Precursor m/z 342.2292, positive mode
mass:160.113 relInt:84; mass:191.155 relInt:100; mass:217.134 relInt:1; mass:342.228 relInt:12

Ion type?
[M+H]+
Proposed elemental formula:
C19H27N5O
Note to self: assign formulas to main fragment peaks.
191.155 C12H19N2+, 160.113 C11H14N+
Record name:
1-methyl-1-(1-phenylpiperidin-3-yl)-3-[1-(propan-2-yl)-1H-pyrazol-4-yl]urea
Annotated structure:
CC(C)n1cc(NC(=O)N(C)C2CCCN(c3ccccc3)C2)cn1
Which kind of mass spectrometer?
Bruker timsTOF Pro 2
Energy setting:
20 eV
CCS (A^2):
189.4
